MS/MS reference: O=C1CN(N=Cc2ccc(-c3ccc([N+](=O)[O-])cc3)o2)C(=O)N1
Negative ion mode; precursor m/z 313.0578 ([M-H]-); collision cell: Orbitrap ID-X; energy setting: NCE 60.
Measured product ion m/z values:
41.9981/100%
45.9930/8%
146.0240/10%
